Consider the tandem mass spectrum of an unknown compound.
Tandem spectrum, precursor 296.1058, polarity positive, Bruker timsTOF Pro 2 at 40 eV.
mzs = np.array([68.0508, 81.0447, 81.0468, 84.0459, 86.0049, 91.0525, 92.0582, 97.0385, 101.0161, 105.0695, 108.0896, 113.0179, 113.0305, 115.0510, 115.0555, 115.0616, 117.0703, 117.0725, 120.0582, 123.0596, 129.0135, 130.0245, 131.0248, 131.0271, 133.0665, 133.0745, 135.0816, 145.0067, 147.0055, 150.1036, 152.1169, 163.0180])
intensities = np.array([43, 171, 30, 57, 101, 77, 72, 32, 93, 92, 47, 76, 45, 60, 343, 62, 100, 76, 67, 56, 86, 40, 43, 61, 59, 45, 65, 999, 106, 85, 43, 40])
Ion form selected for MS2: [M+H]+. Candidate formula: C13H17N3O3S. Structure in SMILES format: Cc1ccc(C2CCCN2S(=O)(=O)c2cn(C)cn2)o1.
